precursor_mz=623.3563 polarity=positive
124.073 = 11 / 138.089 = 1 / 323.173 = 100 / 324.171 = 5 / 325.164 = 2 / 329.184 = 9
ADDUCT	[2M+Na]+
FORMULA	C18H24N2O2
FRAGMENTS	323.173 C18H24N2NaO2+, 124.073 C5H11NNaO+
RDBE	8
GROUPS	alcohol, urea, benzene ring, pyrrolidine
SMILES	O=C(NCC1CC12CCc1ccccc12)N1CCCC1CO
INSTRUMENT	Bruker timsTOF Pro 2
COLLISION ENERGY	40 eV
CCS	244.6
